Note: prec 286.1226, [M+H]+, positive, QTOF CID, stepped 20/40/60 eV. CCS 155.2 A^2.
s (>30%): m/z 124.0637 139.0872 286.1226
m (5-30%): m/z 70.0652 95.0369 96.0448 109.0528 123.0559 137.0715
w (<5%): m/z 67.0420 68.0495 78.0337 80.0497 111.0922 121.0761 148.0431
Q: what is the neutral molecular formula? C12H19N3O3S. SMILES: CN(C)c1ncccc1OC1CCN(S(C)(=O)=O)C1.
